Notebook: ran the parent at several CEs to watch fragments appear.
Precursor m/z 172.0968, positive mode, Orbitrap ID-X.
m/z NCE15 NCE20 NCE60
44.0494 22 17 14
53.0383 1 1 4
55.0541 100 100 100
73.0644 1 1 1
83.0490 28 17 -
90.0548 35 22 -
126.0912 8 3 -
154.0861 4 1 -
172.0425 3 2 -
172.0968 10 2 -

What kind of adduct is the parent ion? [M+H]+
Which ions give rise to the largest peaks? 90.0548 C3H8NO2+, 83.0490 C5H7O+, 55.0541 C4H7+, 44.0494 C2H6N+
Assigned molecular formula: C8H13NO3
2D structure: CC(NC(=O)C1CCC1)C(=O)O
